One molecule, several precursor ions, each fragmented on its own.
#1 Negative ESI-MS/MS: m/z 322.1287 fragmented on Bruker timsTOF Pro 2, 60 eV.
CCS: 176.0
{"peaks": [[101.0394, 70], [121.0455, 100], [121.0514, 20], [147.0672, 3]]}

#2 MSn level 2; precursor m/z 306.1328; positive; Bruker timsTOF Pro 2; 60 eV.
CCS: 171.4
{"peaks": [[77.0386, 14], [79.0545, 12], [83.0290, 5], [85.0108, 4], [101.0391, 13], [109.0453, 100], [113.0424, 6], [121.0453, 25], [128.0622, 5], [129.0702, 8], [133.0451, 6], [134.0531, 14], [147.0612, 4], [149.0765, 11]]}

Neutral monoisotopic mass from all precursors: 323.1360 from 322.1287 as [M-H]-; 323.1361 from 306.1328 as [M+H-H2O]+.
formula	C17H22FNO2S
fragments	from the [M-H]- precursor, 121.0455 C8H6F-; 101.0394 C8H5-
smiles	O=C(NCC1(O)CCSCC1)C1(c2cccc(F)c2)CCC1
